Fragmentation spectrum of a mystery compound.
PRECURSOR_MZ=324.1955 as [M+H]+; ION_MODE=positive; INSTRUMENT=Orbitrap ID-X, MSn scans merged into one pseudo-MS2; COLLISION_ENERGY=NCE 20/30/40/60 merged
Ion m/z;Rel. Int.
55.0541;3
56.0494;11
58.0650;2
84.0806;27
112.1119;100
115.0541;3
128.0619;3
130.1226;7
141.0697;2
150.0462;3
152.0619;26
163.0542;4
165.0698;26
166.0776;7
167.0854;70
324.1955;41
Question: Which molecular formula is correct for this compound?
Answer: C21H25NO2
Question: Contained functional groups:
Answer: ester, tertiary amine, benzene ring, piperidine
Question: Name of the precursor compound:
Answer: piperidolate
Question: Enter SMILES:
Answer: CCN1CCCC(OC(=O)C(c2ccccc2)c2ccccc2)C1
